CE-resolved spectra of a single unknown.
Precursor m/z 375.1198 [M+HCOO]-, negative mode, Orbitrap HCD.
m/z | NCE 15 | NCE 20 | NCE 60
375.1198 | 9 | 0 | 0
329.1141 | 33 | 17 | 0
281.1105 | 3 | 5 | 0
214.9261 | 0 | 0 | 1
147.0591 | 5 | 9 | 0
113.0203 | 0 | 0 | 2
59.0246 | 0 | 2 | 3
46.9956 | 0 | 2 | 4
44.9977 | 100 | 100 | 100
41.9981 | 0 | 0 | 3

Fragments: 329.1141 C15H19F2N2O2S-
Formula: C15H20F2N2O2S
Name: rac-1-[(2R,3S)-2-(3,4-difluorophenyl)oxolan-3-yl]-3-[1-(methylsulfanyl)propan-2-yl]urea
Smiles: CSCC(C)NC(=O)NC1CCOC1c1ccc(F)c(F)c1
